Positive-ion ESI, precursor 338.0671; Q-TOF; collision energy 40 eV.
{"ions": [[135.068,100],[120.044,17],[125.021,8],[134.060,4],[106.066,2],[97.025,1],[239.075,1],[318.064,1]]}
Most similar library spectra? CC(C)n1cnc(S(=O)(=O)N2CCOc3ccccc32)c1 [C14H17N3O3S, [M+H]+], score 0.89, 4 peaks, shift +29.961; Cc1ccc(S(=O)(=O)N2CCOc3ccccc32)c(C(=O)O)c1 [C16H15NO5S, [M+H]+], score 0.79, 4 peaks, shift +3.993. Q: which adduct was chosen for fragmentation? [M+H]+. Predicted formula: C13H14F3NO4S. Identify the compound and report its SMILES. CS(=O)(=O)c1ccc2c(c1)N(C(=O)CCC(F)(F)F)CCO2.
